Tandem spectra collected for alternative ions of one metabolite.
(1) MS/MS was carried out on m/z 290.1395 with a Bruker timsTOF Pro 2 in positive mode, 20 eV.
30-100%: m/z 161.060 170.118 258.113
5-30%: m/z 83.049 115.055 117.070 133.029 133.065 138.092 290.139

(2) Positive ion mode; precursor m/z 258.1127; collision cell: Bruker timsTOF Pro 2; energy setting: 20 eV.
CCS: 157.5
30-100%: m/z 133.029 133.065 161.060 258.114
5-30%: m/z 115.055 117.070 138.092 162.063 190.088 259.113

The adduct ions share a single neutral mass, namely 289.1322 from 290.1395 as [M+H]+; 289.1316 from 258.1127 as [M+H-CH3OH]+.
{"formula": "C16H19NO4", "fragments": "from the [M+H-CH3OH]+ precursor, 190.088 C11H12NO2+; 161.060 C10H9O2+; 133.065 C9H9O+; 133.029 C8H5O2+; 117.070 C9H9+", "smiles": "c1ccc(C(=O)NCC2(C(=O)OC)CC2)c(OC2CC2)c1"}
